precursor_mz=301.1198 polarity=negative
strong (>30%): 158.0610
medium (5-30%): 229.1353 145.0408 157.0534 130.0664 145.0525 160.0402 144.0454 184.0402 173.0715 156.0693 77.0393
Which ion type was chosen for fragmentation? [M-H]-. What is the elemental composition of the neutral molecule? C16H18N2O4. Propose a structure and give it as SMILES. CC(C)CN1C(=O)c2ccccc2N2C(=O)CCC12C(=O)O. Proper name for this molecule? 4-(2-methylpropyl)-1,5-dioxo-1H,2H,3H,3aH,4H,5H-pyrrolo[1,2-a]quinazoline-3a-carboxylic acid. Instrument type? Bruker timsTOF Pro 2. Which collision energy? 40 eV. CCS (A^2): 168.5.
